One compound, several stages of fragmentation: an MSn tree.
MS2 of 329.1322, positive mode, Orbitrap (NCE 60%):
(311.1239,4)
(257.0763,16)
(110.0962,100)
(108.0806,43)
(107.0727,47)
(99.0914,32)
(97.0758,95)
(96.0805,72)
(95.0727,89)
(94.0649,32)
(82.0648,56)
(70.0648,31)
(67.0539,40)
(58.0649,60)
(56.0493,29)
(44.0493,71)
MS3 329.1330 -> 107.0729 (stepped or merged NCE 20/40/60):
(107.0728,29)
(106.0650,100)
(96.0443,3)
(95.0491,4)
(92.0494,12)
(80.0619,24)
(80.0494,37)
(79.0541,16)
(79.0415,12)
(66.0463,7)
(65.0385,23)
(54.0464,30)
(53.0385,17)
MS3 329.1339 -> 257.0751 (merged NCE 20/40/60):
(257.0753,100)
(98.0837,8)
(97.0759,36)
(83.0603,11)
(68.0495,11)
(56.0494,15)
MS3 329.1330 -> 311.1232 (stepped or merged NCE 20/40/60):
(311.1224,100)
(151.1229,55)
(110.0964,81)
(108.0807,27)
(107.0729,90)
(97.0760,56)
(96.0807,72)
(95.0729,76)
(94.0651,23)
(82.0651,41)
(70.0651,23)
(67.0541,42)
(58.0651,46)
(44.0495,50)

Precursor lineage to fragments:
C15H22FN2O3S+ -(C8H13FNO3S)-> C7H9N+
C15H22FN2O3S+ -(C4H8O)-> C11H14FN2O2S+
C15H22FN2O3S+ -(H2O)-> C15H20FN2O2S+
1. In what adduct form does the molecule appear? [M+H]+
2. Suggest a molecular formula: C15H21FN2O3S
3. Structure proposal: O=S(=O)(c1cccc(F)c1)N1CCN(CC(O)C2CC2)CC1
